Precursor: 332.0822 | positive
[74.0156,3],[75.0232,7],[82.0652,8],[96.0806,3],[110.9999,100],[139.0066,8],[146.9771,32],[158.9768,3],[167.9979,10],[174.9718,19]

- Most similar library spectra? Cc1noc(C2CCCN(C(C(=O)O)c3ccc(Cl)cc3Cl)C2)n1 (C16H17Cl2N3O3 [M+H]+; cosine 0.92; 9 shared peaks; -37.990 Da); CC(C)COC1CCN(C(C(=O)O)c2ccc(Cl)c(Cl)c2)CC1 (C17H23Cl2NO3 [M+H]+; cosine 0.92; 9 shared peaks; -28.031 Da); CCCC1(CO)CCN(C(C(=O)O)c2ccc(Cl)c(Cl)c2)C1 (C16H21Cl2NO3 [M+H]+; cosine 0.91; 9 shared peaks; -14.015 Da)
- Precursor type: [M+H]+
- What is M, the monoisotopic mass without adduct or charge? 331.0742
- Candidate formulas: C11H20ClF2N3S2 (-1.8 ppm), C15H19Cl2NO3 (+2.2 ppm), C9H17ClF2N5O2P (-8.2 ppm); 76 CHNOPSFCl formulas within 10 ppm
- Elemental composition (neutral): C15H19Cl2NO3
- Formula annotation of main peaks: 174.9718 C7H5Cl2O+; 146.9771 C6H5Cl2+; 110.9999 C6H4Cl+; 82.0652 C5H8N+; 75.0232 C6H3+
- Identify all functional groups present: carboxylic acid, alcohol, tertiary amine, benzene ring, piperidine, aryl chloride
- Structural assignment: CCC1(O)CCN(C(C(=O)O)c2ccc(Cl)c(Cl)c2)CC1
- Instrument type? Bruker timsTOF Pro 2
- Collision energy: 60 eV
- CCS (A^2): 177.3
